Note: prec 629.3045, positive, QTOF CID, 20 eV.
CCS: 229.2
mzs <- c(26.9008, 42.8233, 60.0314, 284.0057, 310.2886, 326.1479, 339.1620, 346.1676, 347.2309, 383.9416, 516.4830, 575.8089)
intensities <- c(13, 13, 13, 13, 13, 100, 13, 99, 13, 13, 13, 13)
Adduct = [2M+Na]+
Formula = C16H21N3O3
Groups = ester, methoxy, tertiary amine, pyridine, morpholine, imidazole
Smiles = COC(=O)c1cccn2cc(CN3CCOC(C)(C)C3)nc12
